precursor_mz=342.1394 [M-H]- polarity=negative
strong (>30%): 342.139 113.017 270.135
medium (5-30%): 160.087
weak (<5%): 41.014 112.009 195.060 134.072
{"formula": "C17H21N5OS", "smiles": "Cc1csc(NC(=O)C2CCCN(c3cc4c(nn3)CCC4)C2)n1", "name": "1-{5H,6H,7H-cyclopenta[c]pyridazin-3-yl}-N-(4-methyl-1,3-thiazol-2-yl)piperidine-3-carboxamide", "instrument": "Orbitrap ID-X", "collision_energy": "NCE 20/45/60 merged"}
